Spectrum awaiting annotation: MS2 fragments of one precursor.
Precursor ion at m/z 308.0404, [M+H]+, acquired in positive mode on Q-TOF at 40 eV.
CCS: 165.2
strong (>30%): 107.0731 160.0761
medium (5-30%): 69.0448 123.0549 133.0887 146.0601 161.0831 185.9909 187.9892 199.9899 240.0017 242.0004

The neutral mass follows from [M+H]+ as 308.0404 - 1.0073 = 307.0331 Da.
Allowing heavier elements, C13H14BrN3O fits at +3.6 ppm (RDBE 8).
Product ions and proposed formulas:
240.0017 C10H11BrNO+, loss of C3H4N2
161.0831 C10H11NO+, loss of C3H4BrN2
160.0761 C10H10NO+, loss of C3H5BrN2
107.0731 C7H9N+, loss of C6H6BrN2O
69.0448 C3H5N2+, loss of C10H10BrNO
Give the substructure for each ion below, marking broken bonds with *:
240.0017 *CCC(=O)Nc1ccc(Br)c(C)c1
161.0831 *CCC(=O)Nc1ccc(*)c(C)c1
160.0761 *CCC(=O)Nc1ccc(*)c(C)c1
107.0731 *Nc1ccc(*)c(C)c1
Confirmed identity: N-(4-bromo-3-methylphenyl)-3-(1H-pyrazol-1-yl)propanamide, C13H14BrN3O, Cc1cc(NC(=O)CCn2cccn2)ccc1Br
